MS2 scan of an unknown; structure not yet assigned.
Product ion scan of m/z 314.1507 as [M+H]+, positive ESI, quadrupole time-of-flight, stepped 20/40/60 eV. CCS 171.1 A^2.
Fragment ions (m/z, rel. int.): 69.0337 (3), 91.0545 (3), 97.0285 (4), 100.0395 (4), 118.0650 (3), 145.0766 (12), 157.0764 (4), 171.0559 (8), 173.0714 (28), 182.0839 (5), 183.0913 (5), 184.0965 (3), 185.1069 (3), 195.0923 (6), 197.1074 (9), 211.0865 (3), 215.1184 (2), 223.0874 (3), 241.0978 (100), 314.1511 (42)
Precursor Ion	C17H20N3O3+
Fragments	241.0978 C14H13N2O2+; 197.1074 C13H13N2+; 195.0923 C13H11N2+; 183.0913 C12H11N2+; 182.0839 C12H10N2+; 173.0714 C10H9N2O+; 171.0559 C10H7N2O+; 145.0766 C9H9N2+
Formula	C17H19N3O3
Groups	amide; alcohol; benzene ring; imidazole
Smiles	O=C(C1CCOC1c1nccn1-c1ccccc1)N1CC(O)C1
